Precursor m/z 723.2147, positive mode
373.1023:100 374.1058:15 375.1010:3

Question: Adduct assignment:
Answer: [2M+Na]+
Question: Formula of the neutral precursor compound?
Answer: C17H22N2O2S2
Question: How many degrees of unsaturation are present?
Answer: 8
Question: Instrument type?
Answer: Bruker timsTOF Pro 2
Question: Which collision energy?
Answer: 40 eV
Question: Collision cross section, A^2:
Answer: 263.6
